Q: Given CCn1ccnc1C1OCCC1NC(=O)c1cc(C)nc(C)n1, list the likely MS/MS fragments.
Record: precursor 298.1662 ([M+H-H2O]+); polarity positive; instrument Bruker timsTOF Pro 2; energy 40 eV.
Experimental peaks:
97.076|391 C5H9N2+
123.056|999 C6H7N2O+
146.072|39 C8H8N3+
173.059|28 C9H7N3O+
174.067|697 C9H8N3O+
202.098|938 C11H12N3O+
